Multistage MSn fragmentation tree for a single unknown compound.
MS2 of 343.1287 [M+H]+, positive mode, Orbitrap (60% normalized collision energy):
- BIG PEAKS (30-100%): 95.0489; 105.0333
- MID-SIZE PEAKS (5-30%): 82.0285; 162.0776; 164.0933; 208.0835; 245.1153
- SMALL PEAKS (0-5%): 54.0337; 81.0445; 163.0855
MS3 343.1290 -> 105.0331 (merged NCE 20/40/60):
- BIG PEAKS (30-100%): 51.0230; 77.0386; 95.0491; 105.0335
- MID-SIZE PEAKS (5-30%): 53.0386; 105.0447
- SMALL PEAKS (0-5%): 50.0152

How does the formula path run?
C18H19N2O5+ -(C11H14N2O4)-> C7H5O+
1. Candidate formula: C18H18N2O5
2. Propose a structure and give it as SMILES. CCOC(=O)C(Cc1ccc([N+](=O)[O-])cc1)NC(=O)c1ccccc1
